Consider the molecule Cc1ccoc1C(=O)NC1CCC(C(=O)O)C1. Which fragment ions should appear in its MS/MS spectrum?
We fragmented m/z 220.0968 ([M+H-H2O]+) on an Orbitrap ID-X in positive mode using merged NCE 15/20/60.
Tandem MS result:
53.0383, 12
65.0382, 4
81.0332, 7
109.0280, 100
174.0910, 2
220.0975, 10
